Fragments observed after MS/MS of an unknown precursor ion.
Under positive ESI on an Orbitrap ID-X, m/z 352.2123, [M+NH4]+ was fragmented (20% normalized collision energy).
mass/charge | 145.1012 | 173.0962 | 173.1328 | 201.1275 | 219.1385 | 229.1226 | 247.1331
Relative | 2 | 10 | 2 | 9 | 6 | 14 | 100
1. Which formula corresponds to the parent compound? C19H26O5
2. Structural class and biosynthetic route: Terpenoids > Sesquiterpenoids > Pseudoguaiane sesquiterpenoids
3. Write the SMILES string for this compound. CC(C)C(=O)OC1C2C(CC(C)C3C=CC(=O)C31C)OC(=O)C2C
4. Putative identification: Arnicolide C
5. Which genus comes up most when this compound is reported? Centipeda
